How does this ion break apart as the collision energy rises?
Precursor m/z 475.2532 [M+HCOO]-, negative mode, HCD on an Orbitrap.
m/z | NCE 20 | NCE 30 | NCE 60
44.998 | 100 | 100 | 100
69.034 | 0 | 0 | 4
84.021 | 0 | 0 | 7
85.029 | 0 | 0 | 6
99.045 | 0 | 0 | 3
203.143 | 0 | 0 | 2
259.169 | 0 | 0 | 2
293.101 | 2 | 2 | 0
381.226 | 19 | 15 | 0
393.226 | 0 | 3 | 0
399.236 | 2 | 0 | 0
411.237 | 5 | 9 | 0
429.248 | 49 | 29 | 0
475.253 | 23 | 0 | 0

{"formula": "C22H38O8", "class": "Organic oxygen compounds > Organooxygen compounds > Carbohydrates and carbohydrate conjugates", "smiles": "C1(O)CC2C(C)(CCC3(O)C(OC)OC(OC)C3O)C(C)CCC2(C)C2(CO2)C1O"}
